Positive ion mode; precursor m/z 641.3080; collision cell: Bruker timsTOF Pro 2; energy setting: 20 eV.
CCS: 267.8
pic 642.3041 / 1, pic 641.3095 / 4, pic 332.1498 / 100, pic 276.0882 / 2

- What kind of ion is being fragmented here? [2M+Na]+
- From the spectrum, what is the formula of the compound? C17H19N5O
- Please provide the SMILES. Cc1cnc(C(=O)Nc2nc3ccccc3n2C(C)(C)C)cn1
- What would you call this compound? N-(1-tert-butyl-1H-1,3-benzodiazol-2-yl)-5-methylpyrazine-2-carboxamide
